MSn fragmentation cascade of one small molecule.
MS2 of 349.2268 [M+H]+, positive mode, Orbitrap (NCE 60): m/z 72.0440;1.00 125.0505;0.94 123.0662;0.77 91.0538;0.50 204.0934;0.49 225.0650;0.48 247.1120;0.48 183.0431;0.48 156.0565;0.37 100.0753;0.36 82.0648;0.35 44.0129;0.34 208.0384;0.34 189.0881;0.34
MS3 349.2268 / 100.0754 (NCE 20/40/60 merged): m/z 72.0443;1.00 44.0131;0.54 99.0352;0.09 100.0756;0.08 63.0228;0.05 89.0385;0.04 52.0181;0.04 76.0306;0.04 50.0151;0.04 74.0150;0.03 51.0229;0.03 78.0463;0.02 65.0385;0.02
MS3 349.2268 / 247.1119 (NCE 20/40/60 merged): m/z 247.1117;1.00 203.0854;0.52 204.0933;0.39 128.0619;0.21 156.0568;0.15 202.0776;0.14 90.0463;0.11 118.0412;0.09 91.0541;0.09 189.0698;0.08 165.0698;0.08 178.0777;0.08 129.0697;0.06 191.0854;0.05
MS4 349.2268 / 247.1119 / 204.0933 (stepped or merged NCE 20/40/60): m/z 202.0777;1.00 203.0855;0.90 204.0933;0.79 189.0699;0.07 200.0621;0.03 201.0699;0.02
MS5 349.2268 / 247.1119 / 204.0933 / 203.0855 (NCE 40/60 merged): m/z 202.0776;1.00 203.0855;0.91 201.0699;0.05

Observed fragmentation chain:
C23H29N2O+, minus C18H19N gives C5H10NO+
C23H29N2O+, minus C5H14N2 gives C18H15O+, minus C2H3O gives C16H12+, minus H gives C16H11+
Question: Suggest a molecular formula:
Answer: C23H28N2O
Question: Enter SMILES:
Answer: CCN(CC)C(=O)c1ccc(C(=C2CCNCC2)c2ccccc2)cc1
